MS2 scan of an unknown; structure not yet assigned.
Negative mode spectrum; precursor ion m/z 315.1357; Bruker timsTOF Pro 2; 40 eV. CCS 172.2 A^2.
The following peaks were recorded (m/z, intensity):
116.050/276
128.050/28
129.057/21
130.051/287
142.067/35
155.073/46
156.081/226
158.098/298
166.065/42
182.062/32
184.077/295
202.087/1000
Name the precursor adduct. [M-H]-
Which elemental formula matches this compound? C17H20N2O4
SMILES: O=C(O)C1COCCN1C(=O)CCCc1c[nH]c2ccccc12
Identity: 4-[4-(1H-indol-3-yl)butanoyl]morpholine-3-carboxylic acid
